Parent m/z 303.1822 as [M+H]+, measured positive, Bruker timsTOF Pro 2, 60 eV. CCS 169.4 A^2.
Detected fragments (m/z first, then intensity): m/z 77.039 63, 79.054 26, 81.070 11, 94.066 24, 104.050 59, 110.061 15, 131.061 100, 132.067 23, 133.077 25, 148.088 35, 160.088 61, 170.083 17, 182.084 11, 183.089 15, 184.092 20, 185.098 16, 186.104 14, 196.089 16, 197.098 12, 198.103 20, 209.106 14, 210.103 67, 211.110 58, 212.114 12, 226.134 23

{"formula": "C16H22N4O2", "smiles": "CNC(=O)CC1(O)CCCN(c2nc(C)cc(C)c2C#N)C1"}
